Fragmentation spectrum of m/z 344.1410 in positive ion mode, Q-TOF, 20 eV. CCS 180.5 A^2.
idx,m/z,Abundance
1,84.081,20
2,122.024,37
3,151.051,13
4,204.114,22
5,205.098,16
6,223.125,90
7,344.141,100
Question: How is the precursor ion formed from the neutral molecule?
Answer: [M+H]+
Question: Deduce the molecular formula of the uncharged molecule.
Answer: C18H18FN3O3
Question: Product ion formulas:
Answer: 223.125 C12H16FN2O+; 204.114 C11H14N3O+; 84.081 C5H10N+
Question: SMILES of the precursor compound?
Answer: c1(F)ccc(C(=O)NC2CCN(C(=O)c3cccnc3O)CC2)cc1
